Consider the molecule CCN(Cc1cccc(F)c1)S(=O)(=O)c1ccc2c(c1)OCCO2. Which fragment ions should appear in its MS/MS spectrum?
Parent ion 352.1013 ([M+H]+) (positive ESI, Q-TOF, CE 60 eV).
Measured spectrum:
83.0296 (155), 107.0135 (107), 109.0455 (999), 135.0449 (34), 149.0605 (22), 159.0613 (89), 187.0565 (31), 243.0822 (27)
Collision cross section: 173.8
